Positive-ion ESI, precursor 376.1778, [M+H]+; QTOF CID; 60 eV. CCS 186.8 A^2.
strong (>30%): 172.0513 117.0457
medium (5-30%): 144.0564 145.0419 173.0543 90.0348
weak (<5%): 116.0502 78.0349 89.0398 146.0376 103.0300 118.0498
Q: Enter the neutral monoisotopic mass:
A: 375.1695
Q: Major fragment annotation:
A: 172.0513 C9H6N3O+; 145.0419 C8H5N2O+; 144.0564 C8H6N3+; 117.0457 C7H5N2+; 90.0348 C6H4N+
Q: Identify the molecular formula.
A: C21H21N5O2
Q: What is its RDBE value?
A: 14
Q: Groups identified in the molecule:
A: amide, lactam, benzene ring, pyridine, pyrazole
Q: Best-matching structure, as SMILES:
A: CN(C(=O)c1cccnc1-n1cccn1)C1CCN(Cc2ccccc2)C1=O
